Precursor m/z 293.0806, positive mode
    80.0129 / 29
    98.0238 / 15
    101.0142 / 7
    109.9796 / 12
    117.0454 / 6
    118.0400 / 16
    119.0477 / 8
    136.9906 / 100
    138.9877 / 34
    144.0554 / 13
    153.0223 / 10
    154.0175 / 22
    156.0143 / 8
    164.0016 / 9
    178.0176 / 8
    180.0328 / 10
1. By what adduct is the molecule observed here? [M+H]+
2. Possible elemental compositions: C13H13ClN4O2 (+2.1 ppm), C8H19ClFN2O4P (-7.5 ppm), C16H17FS2 (-7.7 ppm), C6H18ClFN6S2 (+9.0 ppm); 58 CHNOPSFCl formulas within 10 ppm
3. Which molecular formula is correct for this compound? C13H13ClN4O2
4. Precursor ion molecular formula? C13H14ClN4O2+
5. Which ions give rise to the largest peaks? 154.0175 C6H5ClN3+; 136.9906 C6H2ClN2+; 80.0129 C4H2NO+
6. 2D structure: CC(C)N1C(=O)CC(Nc2ncc(C#N)cc2Cl)C1=O
7. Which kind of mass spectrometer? Bruker timsTOF Pro 2
8. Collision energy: 60 eV
9. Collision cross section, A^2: 169.0
